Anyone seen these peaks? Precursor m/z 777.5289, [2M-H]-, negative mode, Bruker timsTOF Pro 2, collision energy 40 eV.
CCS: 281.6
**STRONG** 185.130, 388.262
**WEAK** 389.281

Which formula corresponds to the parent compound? C22H35N3O3
SMILES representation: Cc1ccccc1C(NC(=O)N1CCCC(N(C)CC(=O)O)CC1)C(C)(C)C
